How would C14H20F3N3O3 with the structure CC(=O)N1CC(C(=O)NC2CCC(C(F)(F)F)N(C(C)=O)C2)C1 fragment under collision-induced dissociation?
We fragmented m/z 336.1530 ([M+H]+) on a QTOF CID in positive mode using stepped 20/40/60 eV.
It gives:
high (above 30% of base peak): 152.069 294.143
mid (5-30%): 181.095 223.106 265.117 336.154
low (below 5%): 132.062 194.079
Collision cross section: 167.7
